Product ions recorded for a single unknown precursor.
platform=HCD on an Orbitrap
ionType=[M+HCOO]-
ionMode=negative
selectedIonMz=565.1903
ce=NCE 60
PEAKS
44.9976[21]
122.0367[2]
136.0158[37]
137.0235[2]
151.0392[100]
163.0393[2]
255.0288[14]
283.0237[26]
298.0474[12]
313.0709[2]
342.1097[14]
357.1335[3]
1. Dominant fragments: 342.1097 C19H18O6-; 151.0392 C8H7O3-; 136.0158 C7H4O3-; 44.9976 CHO2-
2. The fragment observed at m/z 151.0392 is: C8H7O3-
3. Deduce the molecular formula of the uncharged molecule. C26H32O11
4. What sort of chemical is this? Lignans, neolignans and related compounds / Lignan glycosides
5. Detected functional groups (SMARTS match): phenol, alcohol, methoxy, glycoside, benzene ring
6. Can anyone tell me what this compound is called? Epipinoresinol-4'-O-|A-D-glucoside
7. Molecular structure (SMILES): c1cc(O)c(OC)cc1C1OCC2C(c3ccc(OC4OC(CO)C(O)C(O)C4O)c(OC)c3)OCC12
